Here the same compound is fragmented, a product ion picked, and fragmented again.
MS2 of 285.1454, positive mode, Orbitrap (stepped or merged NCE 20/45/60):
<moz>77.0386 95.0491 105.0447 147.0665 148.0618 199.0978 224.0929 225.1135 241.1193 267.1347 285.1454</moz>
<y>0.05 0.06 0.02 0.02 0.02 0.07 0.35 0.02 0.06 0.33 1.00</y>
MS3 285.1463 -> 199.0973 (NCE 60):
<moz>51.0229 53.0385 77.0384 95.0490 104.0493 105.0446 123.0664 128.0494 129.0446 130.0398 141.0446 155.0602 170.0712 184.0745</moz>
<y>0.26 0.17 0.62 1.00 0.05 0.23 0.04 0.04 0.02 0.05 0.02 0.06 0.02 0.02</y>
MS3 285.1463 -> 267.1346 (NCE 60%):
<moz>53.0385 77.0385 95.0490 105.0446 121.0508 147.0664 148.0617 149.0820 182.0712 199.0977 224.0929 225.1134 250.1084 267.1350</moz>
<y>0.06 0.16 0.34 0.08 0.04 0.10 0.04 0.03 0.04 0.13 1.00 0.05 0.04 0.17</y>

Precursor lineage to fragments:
C14H17N6O+ -(H2O)-> C14H15N6+
ADDUCT	[M+H]+
FORMULA	C14H16N6O
SMILES	Cn1ncc2c(Nc3ccccc3)nc(NCCO)nc21
